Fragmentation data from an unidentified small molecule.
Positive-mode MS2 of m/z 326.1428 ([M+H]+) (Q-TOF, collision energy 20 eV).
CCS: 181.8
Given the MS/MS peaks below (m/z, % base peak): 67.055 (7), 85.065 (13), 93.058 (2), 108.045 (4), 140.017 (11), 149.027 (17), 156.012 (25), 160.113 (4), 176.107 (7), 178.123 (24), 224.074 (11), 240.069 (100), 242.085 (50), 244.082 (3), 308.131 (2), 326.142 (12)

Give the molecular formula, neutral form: C16H23NO4S
Structure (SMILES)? CCC(C)C(=O)Nc1ccc(S(=O)(=O)CC2CCCO2)cc1
